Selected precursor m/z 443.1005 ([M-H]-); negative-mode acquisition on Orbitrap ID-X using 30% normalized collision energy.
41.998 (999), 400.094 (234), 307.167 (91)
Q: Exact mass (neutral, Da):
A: 444.1079
Q: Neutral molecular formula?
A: C18H19F3N4O4S
Q: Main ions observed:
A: 400.094 C17H17F3N3O3S-; 41.998 CNO-
Q: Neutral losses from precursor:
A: CHNO (isocyanic acid) to 400.094
Q: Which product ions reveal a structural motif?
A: 41.998 = cyanate
Q: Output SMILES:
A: CN(C)S(=O)(=O)c1c[nH]c(C(=O)N2CCNC(=O)C2c2ccc(C(F)(F)F)cc2)c1
